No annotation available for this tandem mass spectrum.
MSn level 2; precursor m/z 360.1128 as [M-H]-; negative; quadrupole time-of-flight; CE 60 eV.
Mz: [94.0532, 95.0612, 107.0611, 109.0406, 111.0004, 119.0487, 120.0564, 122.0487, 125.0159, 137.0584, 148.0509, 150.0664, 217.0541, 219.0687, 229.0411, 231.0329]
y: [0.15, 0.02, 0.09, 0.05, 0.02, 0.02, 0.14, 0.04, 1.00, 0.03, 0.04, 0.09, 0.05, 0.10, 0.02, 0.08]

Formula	C18H20ClN3O3
Smiles	Cc1nn(Cc2ccc(Cl)cc2)c(C)c1C(=O)N1CCC(C(=O)O)C1
